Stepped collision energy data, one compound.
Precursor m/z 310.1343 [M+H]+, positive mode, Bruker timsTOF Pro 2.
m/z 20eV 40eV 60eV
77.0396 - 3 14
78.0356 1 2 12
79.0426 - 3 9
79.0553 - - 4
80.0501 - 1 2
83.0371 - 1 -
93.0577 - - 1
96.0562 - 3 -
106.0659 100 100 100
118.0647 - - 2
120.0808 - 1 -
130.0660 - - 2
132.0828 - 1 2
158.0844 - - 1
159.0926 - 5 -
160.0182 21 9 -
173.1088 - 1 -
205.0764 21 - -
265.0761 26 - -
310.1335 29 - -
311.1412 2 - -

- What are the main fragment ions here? 265.0761 C11H13N4O2S+, 205.0764 C6H13N4O2S+, 106.0659 C7H8N+, 78.0356 C2H8NS+, 77.0396 C6H5+
- Formula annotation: C13H19N5O2S
- Elucidated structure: CC(c1cccnc1)n1cc(CCS(=O)(=O)N(C)C)nn1
- Known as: N,N-dimethyl-2-{1-[(1S)-1-(pyridin-3-yl)ethyl]-1H-1,2,3-triazol-4-yl}ethane-1-sulfonamide
